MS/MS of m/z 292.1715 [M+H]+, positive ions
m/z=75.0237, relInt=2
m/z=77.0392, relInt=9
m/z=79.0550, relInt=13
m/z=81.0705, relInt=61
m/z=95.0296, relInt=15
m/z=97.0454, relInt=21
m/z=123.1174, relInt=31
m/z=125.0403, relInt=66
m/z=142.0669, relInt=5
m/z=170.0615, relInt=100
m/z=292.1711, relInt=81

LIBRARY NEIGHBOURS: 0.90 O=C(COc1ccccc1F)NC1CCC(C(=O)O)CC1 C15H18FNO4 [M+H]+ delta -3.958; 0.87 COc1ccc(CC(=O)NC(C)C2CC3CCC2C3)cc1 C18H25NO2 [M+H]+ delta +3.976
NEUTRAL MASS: 291.1635
CANDIDATE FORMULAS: C17H22FNO2 (+2.6 ppm), C9H21N7O4 (-4.4 ppm), C12H25N3O3S (+8.8 ppm); 13 CHNOPSFCl formulas within 10 ppm
FORMULA: C17H22FNO2
FRAGMENTS: 170.0615 C8H9FNO2+; 142.0669 C7H9FNO+; 125.0403 C7H6FO+; 123.1174 C9H15+; 97.0454 C6H6F+; 95.0296 C6H4F+; 81.0705 C6H9+
SMILES: CC(NC(=O)COc1ccccc1F)C1CC2CCC1C2
INSTRUMENT: Bruker timsTOF Pro 2
COLLISION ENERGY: stepped 20/40/60 eV
CCS: 170.2
